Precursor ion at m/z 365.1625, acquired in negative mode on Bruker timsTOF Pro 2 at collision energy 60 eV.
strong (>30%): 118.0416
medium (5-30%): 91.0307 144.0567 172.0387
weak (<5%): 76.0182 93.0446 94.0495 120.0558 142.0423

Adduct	[M-H]-
Formula	C20H22N4O3
Smiles	CC(NC(=O)c1cccc(C(=O)OC(C)(C)C)c1)c1nnc2ccccn12
